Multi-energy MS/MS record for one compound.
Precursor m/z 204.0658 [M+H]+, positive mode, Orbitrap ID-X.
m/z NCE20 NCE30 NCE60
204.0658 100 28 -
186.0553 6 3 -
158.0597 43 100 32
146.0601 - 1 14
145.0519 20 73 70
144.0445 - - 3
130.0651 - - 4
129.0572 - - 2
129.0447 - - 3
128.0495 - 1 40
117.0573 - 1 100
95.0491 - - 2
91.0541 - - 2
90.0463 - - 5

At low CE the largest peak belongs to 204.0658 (C11H10NO3+); by high CE, 117.0573 (C8H7N+) is largest.
1. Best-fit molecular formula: C11H9NO3
2. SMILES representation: O=C(O)COc1cccc2cccnc12
